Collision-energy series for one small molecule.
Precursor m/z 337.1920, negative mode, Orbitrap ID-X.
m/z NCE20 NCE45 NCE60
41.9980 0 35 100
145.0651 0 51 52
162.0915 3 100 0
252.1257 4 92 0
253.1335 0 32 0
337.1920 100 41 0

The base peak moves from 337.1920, C21H25N2O2-, at the lowest energy to 41.9980, CNO-, at the highest.
How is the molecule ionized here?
[M-H]-
Major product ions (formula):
253.1335 C16H17N2O-; 252.1257 C16H16N2O-; 162.0915 C10H12NO-; 41.9980 CNO-
Which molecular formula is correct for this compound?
C21H26N2O2
Connectivity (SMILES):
Cc1ccccc1CCC(=O)NC(c1cccnc1)C1CCOCC1
